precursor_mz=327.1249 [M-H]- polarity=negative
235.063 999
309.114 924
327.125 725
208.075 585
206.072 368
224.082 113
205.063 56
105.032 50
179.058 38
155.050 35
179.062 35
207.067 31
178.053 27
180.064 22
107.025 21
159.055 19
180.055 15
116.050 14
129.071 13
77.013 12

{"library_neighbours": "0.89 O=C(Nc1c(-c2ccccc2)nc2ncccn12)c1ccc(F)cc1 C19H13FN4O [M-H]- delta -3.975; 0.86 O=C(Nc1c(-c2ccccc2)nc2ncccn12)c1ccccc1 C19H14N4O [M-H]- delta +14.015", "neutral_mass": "328.1324", "candidate_formulas": "C12H17F5N4O (-0.2 ppm), C14H23F3O3S (+0.5 ppm), C20H16N4O (-0.7 ppm), C18H21N2O2P (-5.8 ppm), C16H24O5S (-6.9 ppm); 52 CHNOPSFCl formulas within 10 ppm", "formula": "C20H16N4O", "fragments": "309.114 C20H13N4-, 235.063 C13H7N4O-, 179.062 C12H7N2-", "groups": "amide; benzene ring; imidazole; pyrimidine", "smiles": "Cc1ccc(C(=O)Nc2c(-c3ccccc3)nc3ncccn23)cc1", "name": "4-methyl-N-{2-phenylimidazo[1,2-a]pyrimidin-3-yl}benzamide", "instrument": "Bruker timsTOF Pro 2", "collision_energy": "40 eV", "ccs": "182.6"}
